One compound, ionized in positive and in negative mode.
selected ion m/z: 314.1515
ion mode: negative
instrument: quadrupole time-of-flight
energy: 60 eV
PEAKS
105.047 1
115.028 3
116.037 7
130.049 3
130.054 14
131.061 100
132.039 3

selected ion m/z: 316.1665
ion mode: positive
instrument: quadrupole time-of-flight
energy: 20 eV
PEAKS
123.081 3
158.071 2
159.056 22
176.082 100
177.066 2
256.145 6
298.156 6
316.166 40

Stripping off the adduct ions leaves 315.1588 from 314.1515 as [M-H]-, 315.1592 from 316.1665 as [M+H]+.
Formula	C17H21N3O3
Fragments	from the [M-H]- precursor, 131.061 C8H7N2-, 130.054 C8H6N2-
Smiles	Cc1ccn2cc(C(=O)NC3(CC(=O)O)CCCCC3)nc2c1
